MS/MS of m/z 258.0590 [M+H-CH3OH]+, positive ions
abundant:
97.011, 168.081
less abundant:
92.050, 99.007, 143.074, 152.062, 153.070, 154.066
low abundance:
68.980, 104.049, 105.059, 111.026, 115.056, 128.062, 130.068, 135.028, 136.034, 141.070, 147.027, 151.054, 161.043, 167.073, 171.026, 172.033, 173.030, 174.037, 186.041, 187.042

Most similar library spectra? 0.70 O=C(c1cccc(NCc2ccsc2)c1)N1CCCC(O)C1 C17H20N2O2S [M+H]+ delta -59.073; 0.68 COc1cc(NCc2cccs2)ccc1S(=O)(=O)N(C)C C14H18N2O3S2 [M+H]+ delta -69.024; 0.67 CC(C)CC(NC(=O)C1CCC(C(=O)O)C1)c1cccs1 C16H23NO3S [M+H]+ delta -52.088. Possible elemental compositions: C10H18F3NOS2 (-0.9 ppm), C15H15NO3S (+2.3 ppm), C7H11F4N5O3 (-6.4 ppm); 35 CHNOPSFCl formulas within 10 ppm. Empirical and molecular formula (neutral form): C15H15NO3S. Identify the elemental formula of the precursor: C14H12NO2S+. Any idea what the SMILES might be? c1ccc(NC(=O)CCc2cccs2)cc1C(=O)OC. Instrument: Bruker timsTOF Pro 2. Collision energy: 40 eV. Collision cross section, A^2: 155.7.
